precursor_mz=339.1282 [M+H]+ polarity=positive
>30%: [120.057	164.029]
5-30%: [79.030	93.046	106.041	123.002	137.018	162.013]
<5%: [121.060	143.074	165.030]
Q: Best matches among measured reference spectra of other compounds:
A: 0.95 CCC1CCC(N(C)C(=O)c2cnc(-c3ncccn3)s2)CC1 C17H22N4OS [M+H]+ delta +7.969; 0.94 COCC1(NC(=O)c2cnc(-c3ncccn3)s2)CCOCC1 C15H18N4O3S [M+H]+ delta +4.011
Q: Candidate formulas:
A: C18H18N4OS (+2.3 ppm), C9H22Cl2F2N6O (+2.7 ppm), C14H24ClFN2O2S (-6.5 ppm), C22H20ClF (-8.4 ppm), C16H28Cl2OS (-8.5 ppm); 70 CHNOPSFCl formulas within 10 ppm
Q: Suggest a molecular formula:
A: C18H18N4OS
Q: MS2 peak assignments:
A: 164.029 C7H6N3S+; 162.013 C7H4N3S+; 79.030 C4H3N2+
Q: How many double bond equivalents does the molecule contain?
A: 12
Q: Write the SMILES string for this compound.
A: CCc1ccc(CC)c(NC(=O)c2cnc(-c3ncccn3)s2)c1
Q: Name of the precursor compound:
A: N-(2,5-diethylphenyl)-2-(pyrimidin-2-yl)-1,3-thiazole-5-carboxamide
Q: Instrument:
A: Bruker timsTOF Pro 2
Q: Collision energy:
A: 60 eV
Q: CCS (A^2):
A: 179.9
